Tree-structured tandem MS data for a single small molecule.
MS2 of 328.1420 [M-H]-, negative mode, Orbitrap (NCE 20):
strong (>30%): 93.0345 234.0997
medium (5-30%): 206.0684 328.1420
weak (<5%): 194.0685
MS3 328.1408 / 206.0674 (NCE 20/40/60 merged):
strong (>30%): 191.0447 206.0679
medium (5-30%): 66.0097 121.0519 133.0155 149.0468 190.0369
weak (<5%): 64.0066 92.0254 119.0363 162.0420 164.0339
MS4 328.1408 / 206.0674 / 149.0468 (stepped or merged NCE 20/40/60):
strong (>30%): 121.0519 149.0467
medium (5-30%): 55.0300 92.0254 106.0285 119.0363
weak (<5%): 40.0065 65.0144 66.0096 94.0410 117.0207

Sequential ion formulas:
C16H18N5O3-, minus C8H10O gives C8H8N5O2-, minus C2H3NO gives C6H5N4O-
Formula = C16H19N5O3
Smiles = Cn1c(=O)c2c(nc(N)n2CCCOc2ccccc2)n(C)c1=O
